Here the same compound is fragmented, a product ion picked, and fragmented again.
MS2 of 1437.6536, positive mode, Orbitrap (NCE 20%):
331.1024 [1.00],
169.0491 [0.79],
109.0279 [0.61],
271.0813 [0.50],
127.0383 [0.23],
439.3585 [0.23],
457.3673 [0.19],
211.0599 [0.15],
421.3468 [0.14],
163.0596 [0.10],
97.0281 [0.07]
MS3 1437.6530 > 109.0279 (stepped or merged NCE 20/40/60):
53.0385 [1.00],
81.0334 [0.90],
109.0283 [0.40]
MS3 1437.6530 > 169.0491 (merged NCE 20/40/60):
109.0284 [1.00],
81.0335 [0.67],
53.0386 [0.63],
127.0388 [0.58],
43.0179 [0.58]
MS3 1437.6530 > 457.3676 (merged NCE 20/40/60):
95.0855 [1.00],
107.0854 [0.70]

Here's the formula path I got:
C67H105O33+ -(C61H100O31)-> C6H5O2+
C67H105O33+ -(C59H96O29)-> C8H9O4+
adduct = [M+H]+
formula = C67H104O33
class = Lipids and lipid-like molecules > Prenol lipids
smiles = CC(=O)OCC1OC(OC2C(O)COC(OC3C(O)C(C)(C)CC4C5=CCC6C7(C)CCC(OC8OC(C(=O)O)C(O)C(O)C8OC8OC(CO)C(O)C(O)C8OC8OC(CO)C(O)C(O)C8O)C(C)(CO)C7CCC6(C)C5(C)CCC43C)C2O)C(OC(C)=O)C(OC(C)=O)C1OC(C)=O
name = soyasaponin Ab
reported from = Glycine max
